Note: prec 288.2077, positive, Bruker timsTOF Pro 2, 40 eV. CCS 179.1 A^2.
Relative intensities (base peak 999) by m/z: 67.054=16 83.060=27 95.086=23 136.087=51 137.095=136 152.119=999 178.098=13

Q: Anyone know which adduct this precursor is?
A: [M+H]+
Q: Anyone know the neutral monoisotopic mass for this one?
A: 287.1998
Q: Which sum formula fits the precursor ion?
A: C17H26N3O+
Q: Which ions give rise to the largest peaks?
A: 152.119 C8H14N3+, 137.095 C9H13O+, 136.087 C7H10N3+
Q: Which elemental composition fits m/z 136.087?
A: C7H10N3+
Q: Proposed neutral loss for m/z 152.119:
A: C9H12O
Q: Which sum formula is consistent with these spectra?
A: C17H25N3O
Q: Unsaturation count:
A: 7
Q: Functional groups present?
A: amide; pyrimidine
Q: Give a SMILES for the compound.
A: Cc1cc(NC(=O)CC(C2CC2)C2CC2)nc(C(C)C)n1
